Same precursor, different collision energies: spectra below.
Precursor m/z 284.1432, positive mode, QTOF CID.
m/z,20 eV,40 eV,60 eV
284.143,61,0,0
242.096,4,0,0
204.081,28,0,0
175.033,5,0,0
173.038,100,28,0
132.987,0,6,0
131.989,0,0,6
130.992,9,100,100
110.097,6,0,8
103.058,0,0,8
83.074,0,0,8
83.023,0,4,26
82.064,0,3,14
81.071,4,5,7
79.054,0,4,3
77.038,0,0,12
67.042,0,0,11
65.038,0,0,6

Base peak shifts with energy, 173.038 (C6H9N2O2S+) first, then 130.992 (C3H3N2O2S+) at the top of the ramp.
adduct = [M+H-CH3OH]+
fragments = 204.081 C7H14N3O2S+; 173.038 C6H9N2O2S+; 130.992 C3H3N2O2S+; 82.064 C5H8N+; 77.038 C6H5+; 67.042 C4H5N+
formula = C14H25N3O3S
smiles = COC1CCC(N(C)S(=O)(=O)c2cnn(C(C)C)c2)CC1
